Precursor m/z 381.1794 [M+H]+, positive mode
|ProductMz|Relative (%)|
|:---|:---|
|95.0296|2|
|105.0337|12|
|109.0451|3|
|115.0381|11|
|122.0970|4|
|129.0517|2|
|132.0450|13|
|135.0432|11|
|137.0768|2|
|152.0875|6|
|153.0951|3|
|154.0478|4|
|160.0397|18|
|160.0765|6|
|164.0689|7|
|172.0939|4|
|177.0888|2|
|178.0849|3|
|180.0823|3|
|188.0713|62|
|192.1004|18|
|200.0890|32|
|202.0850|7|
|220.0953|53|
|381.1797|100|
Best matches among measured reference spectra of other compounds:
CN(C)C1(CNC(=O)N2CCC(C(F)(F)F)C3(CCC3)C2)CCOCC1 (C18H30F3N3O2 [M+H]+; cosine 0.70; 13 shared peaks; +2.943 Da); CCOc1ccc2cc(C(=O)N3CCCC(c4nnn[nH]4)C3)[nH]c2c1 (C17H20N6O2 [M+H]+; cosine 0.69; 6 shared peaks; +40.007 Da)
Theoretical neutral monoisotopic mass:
380.1712
Possible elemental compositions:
C15H29N2O7P (+2.3 ppm), C20H23F3N2O2 (+2.5 ppm), C18H20N8O2 (+3.2 ppm), C17H24N4O6 (+6.7 ppm), C21H29ClO4 (-8.7 ppm); 86 CHNOPSFCl formulas within 10 ppm
Formula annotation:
C20H23F3N2O2
Formula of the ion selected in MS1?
C20H24F3N2O2+
Formula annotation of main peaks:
220.0953 C10H13F3NO+, 202.0850 C10H11F3N+, 192.1004 C9H13F3N+, 188.0713 C11H10NO2+, 164.0689 C7H9F3N+, 160.0397 C9H6NO2+, 152.0875 C9H11FN+, 105.0337 C7H5O+
Annotation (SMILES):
CCOc1ccc2cc(C(=O)N3CCC(C(F)(F)F)C4(CCC4)C3)[nH]c2c1
Instrument:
Bruker timsTOF Pro 2
CE:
20/40/60 eV combined
Collision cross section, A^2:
190.1
